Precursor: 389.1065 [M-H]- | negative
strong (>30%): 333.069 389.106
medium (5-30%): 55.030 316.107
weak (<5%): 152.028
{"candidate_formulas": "C11H21F6N2O4P (-1.4 ppm), C20H20ClFN2O3 (-2.2 ppm), C21H18N4O2S (-3.3 ppm), C19H12F2N8 (-3.9 ppm); 80 CHNOPSFCl formulas within 5 ppm", "formula": "C21H18N4O2S", "smiles": "CNc1nc(C)c(-c2nc3ccccc3c(=O)n2-c2ccc(C(C)=O)cc2)s1", "instrument": "Orbitrap ID-X", "collision_energy": "NCE 20%"}
